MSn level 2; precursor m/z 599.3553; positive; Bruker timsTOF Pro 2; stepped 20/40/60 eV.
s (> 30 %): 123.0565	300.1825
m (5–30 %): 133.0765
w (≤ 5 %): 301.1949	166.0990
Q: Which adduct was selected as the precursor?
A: [2M+H]+
Q: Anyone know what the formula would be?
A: C16H21N5O
Q: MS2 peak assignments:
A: 300.1825 C16H22N5O+; 133.0765 C8H9N2+; 123.0565 C6H7N2O+
Q: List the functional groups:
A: amide; tertiary amine; pyridine; piperazine; pyrazole
Q: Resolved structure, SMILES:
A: Cc1nn(C)cc1C(=O)N1CCN(Cc2ccncc2)CC1
